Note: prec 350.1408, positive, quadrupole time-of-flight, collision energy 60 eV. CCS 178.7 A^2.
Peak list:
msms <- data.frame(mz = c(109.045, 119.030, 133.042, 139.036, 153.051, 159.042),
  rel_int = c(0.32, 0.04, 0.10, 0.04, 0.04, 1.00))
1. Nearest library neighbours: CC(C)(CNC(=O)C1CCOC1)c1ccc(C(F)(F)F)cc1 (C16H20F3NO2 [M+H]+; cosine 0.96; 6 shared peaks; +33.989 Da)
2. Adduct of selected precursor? [M+H]+
3. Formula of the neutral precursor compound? C16H22F3NO2S
4. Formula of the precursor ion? C16H23F3NO2S+
5. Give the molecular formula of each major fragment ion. 153.051 C9H7F2+
6. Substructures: sulfone, secondary amine, benzene ring, trifluoromethyl
7. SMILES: CC(C)(CNC1CCCS(=O)(=O)C1)c1ccc(C(F)(F)F)cc1
